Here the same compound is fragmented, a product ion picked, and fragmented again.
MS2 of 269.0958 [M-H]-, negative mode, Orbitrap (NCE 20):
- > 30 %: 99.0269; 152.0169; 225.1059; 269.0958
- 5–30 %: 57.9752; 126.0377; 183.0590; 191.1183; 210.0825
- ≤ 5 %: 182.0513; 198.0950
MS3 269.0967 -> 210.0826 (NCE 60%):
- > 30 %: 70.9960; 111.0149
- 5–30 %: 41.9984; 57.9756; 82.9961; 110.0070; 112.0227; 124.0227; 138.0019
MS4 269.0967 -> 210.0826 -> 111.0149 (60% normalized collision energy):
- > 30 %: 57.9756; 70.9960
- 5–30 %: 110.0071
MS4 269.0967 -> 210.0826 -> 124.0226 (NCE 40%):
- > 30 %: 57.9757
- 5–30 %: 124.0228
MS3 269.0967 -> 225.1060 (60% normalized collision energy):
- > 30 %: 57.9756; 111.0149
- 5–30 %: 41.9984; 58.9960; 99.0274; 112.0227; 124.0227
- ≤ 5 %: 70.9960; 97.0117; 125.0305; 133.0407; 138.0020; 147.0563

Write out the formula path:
C12H17N2O3S- -(C2H3O2)-> C10H14N2OS- -(C5H9NO)-> C5H5NS-
C12H17N2O3S- -(C2H3O2)-> C10H14N2OS- -(C4H8NO)-> C6H6NS-
C12H17N2O3S- -(CO2)-> C11H17N2OS-
formula	C12H18N2O3S
smiles	CCCN(CC(=O)O)C(=O)c1ncsc1C(C)C
